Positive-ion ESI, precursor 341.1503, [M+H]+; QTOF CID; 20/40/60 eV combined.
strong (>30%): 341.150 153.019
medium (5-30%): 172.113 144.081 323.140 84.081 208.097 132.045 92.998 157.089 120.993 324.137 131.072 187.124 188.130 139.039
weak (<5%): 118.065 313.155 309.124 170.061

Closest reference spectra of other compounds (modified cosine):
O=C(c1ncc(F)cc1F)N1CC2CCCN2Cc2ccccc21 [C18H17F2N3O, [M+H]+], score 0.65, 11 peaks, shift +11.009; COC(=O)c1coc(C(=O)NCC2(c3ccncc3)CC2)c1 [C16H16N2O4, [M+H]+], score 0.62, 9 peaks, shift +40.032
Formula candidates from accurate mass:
C19H20N2O4 (+2.1 ppm), C12H17FN8O3 (+6.6 ppm), C16H30ClFS2 (-9.2 ppm); 61 CHNOPSFCl formulas within 10 ppm
Formula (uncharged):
C19H20N2O4
Assigned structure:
COC(=O)c1coc(C(=O)N2CC3CCCN3Cc3ccccc32)c1
